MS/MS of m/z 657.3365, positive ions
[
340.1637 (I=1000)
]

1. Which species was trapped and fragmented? [2M+Na]+
2. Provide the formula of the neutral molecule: C17H23N3O3
3. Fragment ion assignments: 340.1637 C17H23N3NaO3+
4. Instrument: Bruker timsTOF Pro 2
5. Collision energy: stepped 20/40/60 eV
6. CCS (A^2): 248.7
